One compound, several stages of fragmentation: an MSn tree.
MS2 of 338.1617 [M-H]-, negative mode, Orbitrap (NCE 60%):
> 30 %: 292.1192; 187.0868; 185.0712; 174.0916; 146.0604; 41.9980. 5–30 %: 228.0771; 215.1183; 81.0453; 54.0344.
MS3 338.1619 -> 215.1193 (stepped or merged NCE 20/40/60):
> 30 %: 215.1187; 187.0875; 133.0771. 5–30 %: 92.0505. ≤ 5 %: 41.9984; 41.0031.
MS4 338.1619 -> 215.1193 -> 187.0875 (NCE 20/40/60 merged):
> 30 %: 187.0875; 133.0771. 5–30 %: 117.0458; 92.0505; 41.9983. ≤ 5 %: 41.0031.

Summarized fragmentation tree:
C18H20N5O2- -(C5H5N3O)-> C13H15N2O- -(C2H4)-> C11H11N2O-
Question: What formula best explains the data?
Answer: C18H21N5O2
Question: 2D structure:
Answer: CC(=NNC(=O)c1ccn(C)n1)c1ccc(NC(=O)C2CCC2)cc1
